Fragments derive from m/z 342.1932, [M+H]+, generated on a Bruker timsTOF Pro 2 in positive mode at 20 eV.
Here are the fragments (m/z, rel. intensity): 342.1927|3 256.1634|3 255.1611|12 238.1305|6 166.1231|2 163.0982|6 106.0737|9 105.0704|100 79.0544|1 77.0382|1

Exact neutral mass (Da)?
341.1852
Formula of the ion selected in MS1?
C18H24N5O2+
What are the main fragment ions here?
255.1611 C15H19N4+, 238.1305 C10H16N5O2+, 163.0982 C8H11N4+, 105.0704 C8H9+
The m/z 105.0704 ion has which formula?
C8H9+
Identify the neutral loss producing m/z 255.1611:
C3H5NO2
What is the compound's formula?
C18H23N5O2
Hydrogen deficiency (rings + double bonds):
10
Which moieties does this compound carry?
alcohol; nitrile; urea; benzene ring; pyrazole
Annotation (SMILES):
Cc1ccc(CN(CCO)C(=O)Nc2nn(C(C)C)cc2C#N)cc1
